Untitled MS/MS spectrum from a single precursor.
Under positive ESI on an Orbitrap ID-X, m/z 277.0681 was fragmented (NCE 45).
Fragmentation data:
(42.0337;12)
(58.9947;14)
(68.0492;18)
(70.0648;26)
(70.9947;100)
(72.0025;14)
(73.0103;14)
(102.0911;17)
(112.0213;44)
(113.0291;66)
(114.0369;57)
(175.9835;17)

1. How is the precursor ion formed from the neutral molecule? [M+H]+
2. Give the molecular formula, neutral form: C10H16N2O3S2
3. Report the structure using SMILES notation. COC1CCN(S(=O)(=O)c2sc(C)nc2C)C1
